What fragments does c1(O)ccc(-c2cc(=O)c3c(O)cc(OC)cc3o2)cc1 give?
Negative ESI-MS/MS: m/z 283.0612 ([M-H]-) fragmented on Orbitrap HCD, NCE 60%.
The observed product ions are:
S, above 30% of base peak: 107.0135 117.0342 [C8H5O-] 239.0342 [C14H7O4-] 268.0368 [C15H8O5-] | M, 5-30%: 63.0236 [C5H3-] 151.0034 [C7H3O4-] 211.0394 240.0421 [C14H8O4-]
